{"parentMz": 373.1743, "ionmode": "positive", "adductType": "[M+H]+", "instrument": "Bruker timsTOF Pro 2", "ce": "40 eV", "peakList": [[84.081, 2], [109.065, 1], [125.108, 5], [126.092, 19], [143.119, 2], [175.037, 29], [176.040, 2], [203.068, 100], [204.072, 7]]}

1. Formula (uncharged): C18H23F3N2O3
2. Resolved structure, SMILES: CC(C)(C(=O)NC1CCC(=O)NC1(C)C)c1ccc(OC(F)(F)F)cc1
3. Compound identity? N-(2,2-dimethyl-6-oxopiperidin-3-yl)-2-methyl-2-[4-(trifluoromethoxy)phenyl]propanamide
